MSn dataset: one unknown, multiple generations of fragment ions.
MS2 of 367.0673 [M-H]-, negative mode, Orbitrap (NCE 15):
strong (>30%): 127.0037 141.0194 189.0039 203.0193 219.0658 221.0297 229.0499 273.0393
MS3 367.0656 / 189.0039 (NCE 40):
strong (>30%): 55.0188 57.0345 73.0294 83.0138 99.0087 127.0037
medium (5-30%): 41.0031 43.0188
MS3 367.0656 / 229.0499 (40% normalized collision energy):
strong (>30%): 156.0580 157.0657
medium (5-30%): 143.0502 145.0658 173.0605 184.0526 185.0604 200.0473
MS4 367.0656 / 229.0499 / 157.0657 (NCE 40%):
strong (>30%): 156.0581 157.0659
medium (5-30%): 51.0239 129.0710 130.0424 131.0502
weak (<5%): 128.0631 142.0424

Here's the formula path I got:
C16H15O10-, minus C10H10O3 gives C6H5O7-
C16H15O10-, minus C3H6O6 gives C13H9O4-
1. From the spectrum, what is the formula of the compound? C16H16O10
2. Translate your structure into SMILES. COC(=O)C(O)(CC(=O)O)C(OC(=O)C=Cc1ccc(O)cc1)C(=O)O
3. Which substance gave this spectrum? 3-hydroxy-2-[(E)-3-(4-hydroxyphenyl)prop-2-enoyl]oxy-3-methoxycarbonylpentanedioic acid
